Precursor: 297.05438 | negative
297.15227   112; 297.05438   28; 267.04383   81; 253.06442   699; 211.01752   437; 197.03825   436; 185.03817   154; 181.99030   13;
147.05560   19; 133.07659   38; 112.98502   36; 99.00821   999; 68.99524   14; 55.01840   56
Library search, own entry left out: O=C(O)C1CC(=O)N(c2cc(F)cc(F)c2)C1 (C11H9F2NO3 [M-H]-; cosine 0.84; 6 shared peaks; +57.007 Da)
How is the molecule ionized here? [M-H]-
Mass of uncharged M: 298.0623
Top-ranked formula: C12H14N2O5S
What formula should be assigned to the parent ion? C12H13N2O5S-
Fragment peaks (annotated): 267.04383 C11H11N2O4S-, 253.06442 C11H13N2O3S-, 211.01752 C8H7N2O3S-, 197.03825 C8H9N2O2S-, 185.03817 C7H9N2O2S-, 99.00821 C4H3O3-, 55.01840 C3H3O-
What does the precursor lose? CH2O (formaldehyde) to 267.04383; CO2 (carbon dioxide) to 253.06442
Write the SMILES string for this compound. CNS(=O)(=O)c1ccc(N2CC(C(=O)O)CC2=O)cc1
Which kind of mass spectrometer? Orbitrap ID-X
Collision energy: NCE 30%
